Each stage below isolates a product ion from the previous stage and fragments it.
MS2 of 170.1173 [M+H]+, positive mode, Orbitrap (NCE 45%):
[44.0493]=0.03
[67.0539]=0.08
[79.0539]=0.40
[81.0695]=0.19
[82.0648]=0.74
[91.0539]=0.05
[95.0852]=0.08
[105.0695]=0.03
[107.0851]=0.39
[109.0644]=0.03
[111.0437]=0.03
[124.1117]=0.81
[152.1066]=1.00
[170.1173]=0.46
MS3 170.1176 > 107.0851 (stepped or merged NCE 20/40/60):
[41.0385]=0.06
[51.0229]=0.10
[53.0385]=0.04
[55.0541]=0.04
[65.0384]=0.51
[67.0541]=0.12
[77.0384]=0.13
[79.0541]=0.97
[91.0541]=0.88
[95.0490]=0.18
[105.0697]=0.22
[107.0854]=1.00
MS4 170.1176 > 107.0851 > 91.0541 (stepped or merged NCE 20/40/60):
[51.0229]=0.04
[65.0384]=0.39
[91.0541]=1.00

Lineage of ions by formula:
C9H16NO2+ -(CH5NO2)-> C8H11+ -(CH4)-> C7H7+
{"formula": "C9H15NO2", "smiles": "O=C(O)C1CCC2CCNC2C1", "name": "octahydro-1H-indole-6-carboxylic acid"}
